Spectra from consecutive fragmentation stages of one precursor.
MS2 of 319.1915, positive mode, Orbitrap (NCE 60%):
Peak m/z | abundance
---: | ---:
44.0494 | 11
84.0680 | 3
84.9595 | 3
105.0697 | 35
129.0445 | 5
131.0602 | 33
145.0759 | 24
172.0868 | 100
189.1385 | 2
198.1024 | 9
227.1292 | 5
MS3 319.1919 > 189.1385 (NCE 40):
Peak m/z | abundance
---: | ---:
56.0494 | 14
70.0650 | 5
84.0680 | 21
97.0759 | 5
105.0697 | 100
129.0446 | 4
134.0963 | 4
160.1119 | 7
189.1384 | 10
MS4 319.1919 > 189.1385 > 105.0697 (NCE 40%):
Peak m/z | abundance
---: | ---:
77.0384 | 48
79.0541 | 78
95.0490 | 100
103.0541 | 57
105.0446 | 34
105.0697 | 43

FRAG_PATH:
C20H23N4+ -(C8H6N2)-> C12H17N2+ -(C4H8N2)-> C8H9+
adduct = [M+H]+
formula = C20H22N4
smiles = c1ccc(CCN2CCN(c3ncnc4ccccc34)CC2)cc1
name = 4-[4-(2-phenylethyl)piperazin-1-yl]quinazoline
